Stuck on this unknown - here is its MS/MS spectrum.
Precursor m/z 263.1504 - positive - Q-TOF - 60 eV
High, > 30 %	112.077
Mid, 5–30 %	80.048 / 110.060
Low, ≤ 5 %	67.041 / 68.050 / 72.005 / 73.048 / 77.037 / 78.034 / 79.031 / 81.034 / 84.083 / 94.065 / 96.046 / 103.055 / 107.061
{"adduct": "[M+H]+", "fragments": "112.077 C6H10NO+, 110.060 C6H8NO+, 94.065 C6H8N+, 80.048 C5H6N+, 68.050 C4H6N+", "formula": "C13H18N4O2", "smiles": "CCc1ncncc1C(=O)NC1CCN(C)C(=O)C1"}
